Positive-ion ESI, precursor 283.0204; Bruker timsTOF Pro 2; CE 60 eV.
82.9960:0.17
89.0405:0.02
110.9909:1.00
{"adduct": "[M+H]+", "formula": "C11H10N2O3S2", "fragments": "110.9909 C5H3OS+; 82.9960 C4H3S+", "groups": "amide, sulfonamide, benzene ring, thiophene", "smiles": "NS(=O)(=O)c1ccc(NC(=O)c2cccs2)cc1"}
